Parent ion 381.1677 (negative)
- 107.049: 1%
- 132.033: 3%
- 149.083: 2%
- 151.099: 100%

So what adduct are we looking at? [M-H]-. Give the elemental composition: C19H22N6O3. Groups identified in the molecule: amide; methoxy; benzene ring; piperidine. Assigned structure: C1CC(c2nnc[nH]2)CCN1C(=O)CCc1nc(-c2ccc(OC)cc2)no1. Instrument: Bruker timsTOF Pro 2. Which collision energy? 40 eV. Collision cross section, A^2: 200.0.
